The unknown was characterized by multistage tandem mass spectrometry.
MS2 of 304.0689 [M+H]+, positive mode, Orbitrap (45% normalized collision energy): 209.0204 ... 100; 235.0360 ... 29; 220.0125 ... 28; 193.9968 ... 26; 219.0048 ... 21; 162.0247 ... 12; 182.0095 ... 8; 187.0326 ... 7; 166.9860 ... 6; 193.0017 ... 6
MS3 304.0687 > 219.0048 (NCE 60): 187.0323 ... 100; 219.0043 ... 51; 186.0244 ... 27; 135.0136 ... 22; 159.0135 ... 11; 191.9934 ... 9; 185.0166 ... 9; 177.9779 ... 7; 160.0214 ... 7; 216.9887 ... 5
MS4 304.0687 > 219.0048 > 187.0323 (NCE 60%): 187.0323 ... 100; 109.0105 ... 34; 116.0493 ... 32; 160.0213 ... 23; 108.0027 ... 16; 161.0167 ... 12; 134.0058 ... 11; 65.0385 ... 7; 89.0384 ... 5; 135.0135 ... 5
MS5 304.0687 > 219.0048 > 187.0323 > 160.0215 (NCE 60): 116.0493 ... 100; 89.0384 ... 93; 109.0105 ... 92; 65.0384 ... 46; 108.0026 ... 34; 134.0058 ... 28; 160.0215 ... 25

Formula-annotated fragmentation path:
C13H14N5S2+ -(C3H7N3)-> C10H7N2S2+ -(S)-> C10H7N2S+ -(CHN)-> C9H6NS+
- Deduce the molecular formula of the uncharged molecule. C13H13N5S2
- Can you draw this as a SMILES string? CSc1cccc2sc(N3CC(n4nccn4)C3)nc12
